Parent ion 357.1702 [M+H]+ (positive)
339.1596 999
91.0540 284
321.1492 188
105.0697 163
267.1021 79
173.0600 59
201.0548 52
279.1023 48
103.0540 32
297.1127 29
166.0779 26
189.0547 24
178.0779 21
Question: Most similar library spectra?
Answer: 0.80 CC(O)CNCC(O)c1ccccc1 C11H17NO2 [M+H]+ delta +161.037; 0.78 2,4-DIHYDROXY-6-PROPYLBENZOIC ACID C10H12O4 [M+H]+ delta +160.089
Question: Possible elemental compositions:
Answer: C12H26FN4O5P (+1.2 ppm), C21H24O5 (+1.5 ppm), C11H22F6N4O2 (-5.0 ppm); 29 CHNOPSFCl formulas within 5 ppm
Question: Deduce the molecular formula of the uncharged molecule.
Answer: C21H24O5
Question: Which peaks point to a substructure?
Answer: 91.0540 = benzyl/tropylium
Question: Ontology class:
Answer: Stilbenes
Question: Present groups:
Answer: carboxylic acid; alcohol; methoxy; benzene ring
Question: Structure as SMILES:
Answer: COc1cc(CCc2ccccc2)c(C(=O)O)c2c1CC(C(C)(C)O)O2
Question: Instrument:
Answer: Orbitrap ID-X
Question: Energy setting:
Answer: merged NCE 15/20/60
